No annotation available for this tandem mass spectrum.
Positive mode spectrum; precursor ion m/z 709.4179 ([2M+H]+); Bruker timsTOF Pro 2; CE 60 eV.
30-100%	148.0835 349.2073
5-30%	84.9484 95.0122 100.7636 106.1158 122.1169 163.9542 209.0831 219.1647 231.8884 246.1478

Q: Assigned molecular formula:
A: C20H26N4O2
Q: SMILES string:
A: COc1ccccc1C=CCN1CC(OC)CC1c1nnc2n1CCC2
